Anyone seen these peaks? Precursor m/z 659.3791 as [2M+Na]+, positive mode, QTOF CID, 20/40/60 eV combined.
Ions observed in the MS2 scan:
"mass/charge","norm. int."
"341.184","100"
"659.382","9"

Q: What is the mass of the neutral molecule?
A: 318.1943
Q: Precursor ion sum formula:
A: C36H52N4NaO6+
Q: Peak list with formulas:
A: 341.184 C18H26N2NaO3+
Q: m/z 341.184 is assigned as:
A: C18H26N2NaO3+
Q: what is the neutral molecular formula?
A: C18H26N2O3
Q: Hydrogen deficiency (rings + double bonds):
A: 7
Q: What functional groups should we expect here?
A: carboxylic acid, amide, pyridine, piperidine
Q: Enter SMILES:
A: CC(C)c1ccc(C(=O)N2CCCC(C(C)(C)C(=O)O)C2)nc1
Q: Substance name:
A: 2-methyl-2-{1-[5-(propan-2-yl)pyridine-2-carbonyl]piperidin-3-yl}propanoic acid
